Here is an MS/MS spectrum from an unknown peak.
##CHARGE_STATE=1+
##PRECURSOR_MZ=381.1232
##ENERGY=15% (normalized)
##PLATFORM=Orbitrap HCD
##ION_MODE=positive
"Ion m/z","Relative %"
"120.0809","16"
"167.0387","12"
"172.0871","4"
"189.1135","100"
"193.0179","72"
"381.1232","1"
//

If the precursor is [M+H]+, then M = 381.1232 - 1.0073 = 380.1159 Da.
Of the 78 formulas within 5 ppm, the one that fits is C17H16N8OS (-2.2 ppm, RDBE 14).
Assigned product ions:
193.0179 C7H5N4OS+, loss of C10H12N4
189.1135 C10H13N4+, loss of C7H4N4OS
172.0871 C10H10N3+, loss of C7H7N5OS
167.0387 C6H7N4S+, loss of C11H10N4O
120.0809 C8H10N+, loss of C9H7N7OS
Fragments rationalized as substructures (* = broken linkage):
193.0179 *C(=O)Nc1cn[nH]c1-c1nccs1
189.1135 *NCc1ccccc1Cn1cncn1
172.0871 *Cc1ccccc1Cn1cncn1
167.0387 *Nc1cn[nH]c1-c1nccs1
Compound: O=C(NCc1ccccc1Cn1cncn1)Nc1cn[nH]c1-c1nccs1; Formula: C17H16N8OS
